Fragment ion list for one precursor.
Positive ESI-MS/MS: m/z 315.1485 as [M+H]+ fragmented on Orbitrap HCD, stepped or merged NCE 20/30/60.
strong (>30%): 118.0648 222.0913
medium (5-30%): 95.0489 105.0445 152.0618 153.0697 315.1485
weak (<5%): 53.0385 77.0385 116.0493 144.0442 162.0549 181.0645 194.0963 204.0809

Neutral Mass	314.1419
Formula	C21H18N2O
Smiles	c1ccc2c(c1)C(O)(c1ccccc1)N(c1ccccc1)C(C)=N2
